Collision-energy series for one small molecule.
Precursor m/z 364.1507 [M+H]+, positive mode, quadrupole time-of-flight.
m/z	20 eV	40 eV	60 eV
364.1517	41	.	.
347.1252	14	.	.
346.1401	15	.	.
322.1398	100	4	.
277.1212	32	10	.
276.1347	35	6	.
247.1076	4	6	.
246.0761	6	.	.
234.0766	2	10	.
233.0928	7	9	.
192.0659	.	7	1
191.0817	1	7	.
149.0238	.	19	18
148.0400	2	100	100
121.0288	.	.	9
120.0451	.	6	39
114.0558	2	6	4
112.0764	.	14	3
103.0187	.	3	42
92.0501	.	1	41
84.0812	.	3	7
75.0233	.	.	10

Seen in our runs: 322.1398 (C15H20N3O5+) tops the low-energy scan, 148.0400 (C8H6NO2+) tops the high-energy scan.
1. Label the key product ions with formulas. 347.1252 C17H19N2O6+, 346.1401 C17H20N3O5+, 322.1398 C15H20N3O5+, 277.1212 C14H17N2O4+, 276.1347 C14H18N3O3+, 148.0400 C8H6NO2+, 120.0451 C7H6NO+, 112.0764 C6H10NO+
2. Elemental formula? C17H21N3O6
3. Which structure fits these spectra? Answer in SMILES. CC(=O)N(CC(=O)O)CC1CN(C(=O)c2cccc(C(N)=O)c2)CCO1
4. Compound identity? 2-(N-{[4-(3-carbamoylbenzoyl)morpholin-2-yl]methyl}acetamido)acetic acid
